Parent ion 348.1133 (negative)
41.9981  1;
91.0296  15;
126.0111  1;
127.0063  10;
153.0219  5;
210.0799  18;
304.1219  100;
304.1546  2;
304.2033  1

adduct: [M-H]-
formula: C17H20ClN3O3
smiles: O=C(O)C1(C(=O)N2CCC(Nc3ncccc3Cl)CC2)CC=CC1
instrument: Orbitrap ID-X
collision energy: stepped or merged NCE 15/20/60
